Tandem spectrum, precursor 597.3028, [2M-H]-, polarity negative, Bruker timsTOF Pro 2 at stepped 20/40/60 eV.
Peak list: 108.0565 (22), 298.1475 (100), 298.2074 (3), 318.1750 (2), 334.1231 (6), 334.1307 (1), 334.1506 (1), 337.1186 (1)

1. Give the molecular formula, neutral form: C13H19F2N5O
2. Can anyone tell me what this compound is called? 3-{[1-(2,2-difluoroethyl)pyrrolidin-2-yl]methyl}-1-(3-methylpyridazin-4-yl)urea
3. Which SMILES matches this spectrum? Cc1nnccc1NC(=O)NCC1CCCN1CC(F)F
